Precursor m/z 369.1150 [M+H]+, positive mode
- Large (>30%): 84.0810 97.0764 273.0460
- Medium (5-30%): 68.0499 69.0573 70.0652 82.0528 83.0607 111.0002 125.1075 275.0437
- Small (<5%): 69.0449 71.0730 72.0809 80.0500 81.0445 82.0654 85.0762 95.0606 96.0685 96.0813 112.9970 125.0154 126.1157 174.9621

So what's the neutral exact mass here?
368.1074
Molecular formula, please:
C16H21ClN4O2S
What's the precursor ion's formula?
C16H22ClN4O2S+
Any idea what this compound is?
1-(4-chlorobenzenesulfonyl)-4-[3-(1H-imidazol-1-yl)propyl]piperazine
Give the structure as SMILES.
O=S(=O)(c1ccc(Cl)cc1)N1CCN(CCCn2ccnc2)CC1
MS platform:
Bruker timsTOF Pro 2
Collision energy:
60 eV
Collision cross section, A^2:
178.7
